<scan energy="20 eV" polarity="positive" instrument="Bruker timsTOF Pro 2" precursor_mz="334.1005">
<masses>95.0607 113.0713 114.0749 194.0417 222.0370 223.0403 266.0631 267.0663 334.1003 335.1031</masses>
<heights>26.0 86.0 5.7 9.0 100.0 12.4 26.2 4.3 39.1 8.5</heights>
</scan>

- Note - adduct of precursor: [M+H]+
- Molecular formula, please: C16H13F2N3O3
- Fragment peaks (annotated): 266.0631 C13H10F2NO3+; 222.0370 C11H6F2NO2+; 113.0713 C5H9N2O+
- Structure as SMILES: O=C(Cc1coc(-c2ccc(F)c(F)c2)n1)OCCn1cccn1
